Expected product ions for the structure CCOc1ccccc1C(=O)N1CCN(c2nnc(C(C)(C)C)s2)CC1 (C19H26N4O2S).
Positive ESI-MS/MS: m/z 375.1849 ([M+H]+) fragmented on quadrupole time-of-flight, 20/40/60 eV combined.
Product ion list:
m=77.0394;h=6 C6H5+
m=91.0546;h=6 C7H7+
m=93.0340;h=11 C6H5O+
m=93.0704;h=7 C7H9+
m=103.0547;h=11 C8H7+
m=121.0288;h=61 C7H5O2+
m=121.0653;h=61 C8H9O+
m=131.0497;h=19 C9H7O+
m=149.0604;h=100 C9H9O2+
m=375.1858;h=69 C19H27N4O2S+
Collision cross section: 193.1
